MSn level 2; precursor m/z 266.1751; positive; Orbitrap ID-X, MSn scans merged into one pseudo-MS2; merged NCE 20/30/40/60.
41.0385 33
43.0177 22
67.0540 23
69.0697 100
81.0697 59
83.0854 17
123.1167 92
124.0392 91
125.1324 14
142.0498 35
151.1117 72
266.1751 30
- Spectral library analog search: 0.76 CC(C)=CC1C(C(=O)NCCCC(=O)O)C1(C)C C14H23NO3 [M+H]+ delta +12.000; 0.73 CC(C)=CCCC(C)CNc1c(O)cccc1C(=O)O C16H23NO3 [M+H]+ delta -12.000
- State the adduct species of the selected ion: [M+H]+
- Formulas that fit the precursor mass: C15H23NO3 (+0.1 ppm), C10H24ClN5O (+3.3 ppm), C9H24N5O2P (+4.0 ppm), C12H24FNO4 (-4.2 ppm); 6 CHNOPSFCl formulas within 5 ppm
- Which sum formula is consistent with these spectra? C15H23NO3
- Which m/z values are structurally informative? 69.0697 = prenyl cation
- Structural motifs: carboxylic acid; amide
- Canonical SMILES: CC(C)=CC1C(C(=O)NC2CC(C(=O)O)C2)C1(C)C
- Exam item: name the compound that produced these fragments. (1s,3s)-3-[2,2-dimethyl-3-(2-methylprop-1-en-1-yl)cyclopropaneamido]cyclobutane-1-carboxylic acid
